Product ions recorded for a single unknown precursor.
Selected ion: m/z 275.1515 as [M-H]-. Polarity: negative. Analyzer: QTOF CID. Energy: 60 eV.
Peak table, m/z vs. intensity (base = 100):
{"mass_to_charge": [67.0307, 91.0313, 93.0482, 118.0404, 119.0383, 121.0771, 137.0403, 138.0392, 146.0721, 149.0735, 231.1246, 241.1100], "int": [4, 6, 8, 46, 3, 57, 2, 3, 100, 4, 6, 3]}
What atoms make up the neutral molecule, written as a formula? C14H20N4O2. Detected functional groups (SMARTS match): amide; lactam; piperazine; pyrazole. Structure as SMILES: CC1(C)C(=O)NCCN1C(=O)c1[nH]nc2c1CCCC2.
